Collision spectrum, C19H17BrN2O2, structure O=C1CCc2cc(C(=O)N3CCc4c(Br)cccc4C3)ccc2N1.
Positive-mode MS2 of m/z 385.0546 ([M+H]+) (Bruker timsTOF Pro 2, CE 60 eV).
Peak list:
174.056  100 / 159.068  23 / 146.061  57 / 118.065  86 / 117.058  26 / 116.062  34 / 104.050  16 / 91.054  22
